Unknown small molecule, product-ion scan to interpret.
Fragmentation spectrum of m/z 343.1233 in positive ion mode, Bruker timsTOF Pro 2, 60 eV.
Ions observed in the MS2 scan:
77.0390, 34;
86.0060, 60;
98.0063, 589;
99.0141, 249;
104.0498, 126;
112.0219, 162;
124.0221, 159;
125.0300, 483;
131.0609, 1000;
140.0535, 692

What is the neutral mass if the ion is [M+H]+? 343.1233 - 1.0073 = 342.1160 Da.
There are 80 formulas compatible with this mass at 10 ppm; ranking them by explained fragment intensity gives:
C14H19FN4O3S -0.5 ppm, 100%
C10H18N10S2 +0.9 ppm, 100%
C15H23N2O3PS -2.0 ppm, 100%
C17H18N4O2S +2.9 ppm, 100%
C12H19ClN8S +5.4 ppm, 100%
C10H18N10S2 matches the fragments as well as C17H18N4O2S; still, the formula is C17H18N4O2S (+2.9 ppm, RDBE 11).
How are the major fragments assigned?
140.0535 C7H10NS+, loss of C10H9N3O2
131.0609 C8H7N2+, loss of C9H12N2O2S
125.0300 C6H7NS+, loss of C11H12N3O2
124.0221 C6H6NS+, loss of C11H13N3O2
112.0219 C5H6NS+, loss of C12H13N3O2
Each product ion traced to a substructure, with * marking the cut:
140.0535 *C(C)(CC)c1nccs1
112.0219 *C(*)(C)c1nccs1
Note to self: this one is CCC(C)(NC(=O)Cn1c(=O)cnc2ccccc21)c1nccs1, C17H18N4O2S.
